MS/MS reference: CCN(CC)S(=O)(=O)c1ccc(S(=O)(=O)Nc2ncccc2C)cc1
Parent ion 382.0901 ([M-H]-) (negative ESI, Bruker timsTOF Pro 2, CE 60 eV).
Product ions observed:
peak_mz;rel. int.;Annotation
90.035;3;C6H4N-
91.043;5;C6H5N-
105.046;4;C6H5N2-
139.994;8;
181.078;4;
182.085;100;
198.080;5;
246.047;5;C12H10N2O2S-
CCS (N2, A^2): 186.9
